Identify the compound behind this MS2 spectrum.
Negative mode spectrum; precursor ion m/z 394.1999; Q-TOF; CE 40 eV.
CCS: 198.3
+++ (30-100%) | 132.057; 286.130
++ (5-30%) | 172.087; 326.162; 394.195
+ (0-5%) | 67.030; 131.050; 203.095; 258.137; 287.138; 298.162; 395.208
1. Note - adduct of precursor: [M-H]-
2. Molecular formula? C20H25N7O2
3. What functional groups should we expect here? amide; lactam; secondary amine; benzene ring; piperazine; imidazole
4. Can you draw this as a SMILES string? CC(C(=O)Nc1nc2ccccc2n1CCCn1ccnc1)N1CCNCC1=O
